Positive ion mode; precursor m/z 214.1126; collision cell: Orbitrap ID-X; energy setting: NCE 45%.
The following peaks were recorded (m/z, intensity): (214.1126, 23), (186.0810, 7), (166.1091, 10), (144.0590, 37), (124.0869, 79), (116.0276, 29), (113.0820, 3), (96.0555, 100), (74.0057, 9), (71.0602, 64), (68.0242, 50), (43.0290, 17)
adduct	[M+H]+
neutral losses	C2H4 (ethylene) to 186.0810, CH4S (methanethiol) to 166.1091
formula	C8H15N5S
smiles	N(CC)c1nc(NCC)nc(SC)n1
name	Simetryn
